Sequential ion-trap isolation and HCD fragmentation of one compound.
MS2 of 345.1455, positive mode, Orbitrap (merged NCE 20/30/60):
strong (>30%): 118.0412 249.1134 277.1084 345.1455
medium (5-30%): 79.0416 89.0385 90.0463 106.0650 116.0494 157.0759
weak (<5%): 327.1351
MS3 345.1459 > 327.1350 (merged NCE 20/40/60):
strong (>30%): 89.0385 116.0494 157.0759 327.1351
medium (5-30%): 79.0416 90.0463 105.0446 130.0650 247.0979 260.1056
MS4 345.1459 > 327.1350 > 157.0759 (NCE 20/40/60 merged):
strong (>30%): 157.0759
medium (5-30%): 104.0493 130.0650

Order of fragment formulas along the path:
C19H17N6O+ -(H2O)-> C19H15N6+ -(C9H6N4)-> C10H9N2+
- What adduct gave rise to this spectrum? [M+H]+
- Determine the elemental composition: C19H16N6O
- Best-matching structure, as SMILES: O=C(Nc1cc(-c2ccncc2)[nH]n1)c1ccc(Cn2cccn2)cc1
- Compound: 4-[(1H-pyrazol-1-yl)methyl]-N-[3-(pyridin-4-yl)-1H-pyrazol-5-yl]benzamide
